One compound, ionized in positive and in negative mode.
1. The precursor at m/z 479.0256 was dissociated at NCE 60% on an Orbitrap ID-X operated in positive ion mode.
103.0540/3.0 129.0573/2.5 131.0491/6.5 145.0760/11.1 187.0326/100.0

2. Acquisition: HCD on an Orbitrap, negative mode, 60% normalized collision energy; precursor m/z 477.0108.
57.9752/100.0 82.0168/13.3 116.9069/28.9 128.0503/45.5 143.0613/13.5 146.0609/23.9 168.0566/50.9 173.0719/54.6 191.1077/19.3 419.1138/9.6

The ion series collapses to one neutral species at 478.0183 from 479.0256 as [M+H]+; 478.0181 from 477.0108 as [M-H]-.
FORMULA	C21H17Cl3N4OS
FRAGMENTS	from the [M-H]- precursor, 173.0719 C10H9N2O-, 146.0609 C9H8NO-, 128.0503 C9H6N-, 116.9069 CCl3-, 57.9752 CNS-
NAME	salubrinal
SMILES	O=C(C=Cc1ccccc1)NC(NC(=S)Nc1cccc2cccnc12)C(Cl)(Cl)Cl
